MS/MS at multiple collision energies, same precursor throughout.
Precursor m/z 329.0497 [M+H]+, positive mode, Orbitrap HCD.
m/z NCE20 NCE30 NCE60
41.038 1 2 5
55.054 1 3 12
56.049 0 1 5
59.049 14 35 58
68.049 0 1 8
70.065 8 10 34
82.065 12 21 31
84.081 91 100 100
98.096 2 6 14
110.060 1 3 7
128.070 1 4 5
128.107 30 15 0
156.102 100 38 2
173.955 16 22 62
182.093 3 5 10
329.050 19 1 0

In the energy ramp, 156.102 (C8H14NO2+) starts as the base peak and 84.081 (C5H10N+) ends as it.
1. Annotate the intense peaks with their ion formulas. 173.955 C5H5BrNO+, 156.102 C8H14NO2+, 128.107 C7H14NO+, 98.096 C6H12N+, 84.081 C5H10N+, 82.065 C5H8N+, 70.065 C4H8N+, 59.049 C3H7O+
2. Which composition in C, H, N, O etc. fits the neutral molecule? C13H17BrN2O3
3. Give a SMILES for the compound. CCOCC(=O)N1CCC(Oc2ncccc2Br)C1
